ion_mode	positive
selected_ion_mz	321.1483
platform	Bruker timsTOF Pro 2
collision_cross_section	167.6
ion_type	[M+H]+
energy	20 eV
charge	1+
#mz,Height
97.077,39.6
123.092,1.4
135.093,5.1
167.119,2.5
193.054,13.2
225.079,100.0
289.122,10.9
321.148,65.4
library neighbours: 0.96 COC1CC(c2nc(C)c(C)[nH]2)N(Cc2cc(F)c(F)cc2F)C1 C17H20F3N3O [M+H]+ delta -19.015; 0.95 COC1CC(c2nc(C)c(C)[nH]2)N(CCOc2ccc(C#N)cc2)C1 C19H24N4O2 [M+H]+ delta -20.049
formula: C16H21ClN4O
fragments: 289.122 C15H18ClN4+, 225.079 C11H14ClN2O+, 193.054 C10H10ClN2+, 135.093 C8H11N2+, 97.077 C5H9N2+
smiles: C(c1ccncc1Cl)N1CC(OC)CC1c1nc(C)c(C)[nH]1
